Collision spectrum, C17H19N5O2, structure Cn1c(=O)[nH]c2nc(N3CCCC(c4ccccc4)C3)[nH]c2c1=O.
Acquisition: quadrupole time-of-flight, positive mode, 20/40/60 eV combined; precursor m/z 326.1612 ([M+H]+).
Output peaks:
strong (>30%): 326.163 [C17H20N5O2+] 187.124
medium (5-30%): 269.141 241.146 194.068 [C7H8N5O2+] 137.046 [C5H5N4O+] 91.055 [C7H7+]
weak (<5%): 170.097 145.102 [C11H13+] 117.070 [C9H9+] 115.055 [C9H7+]
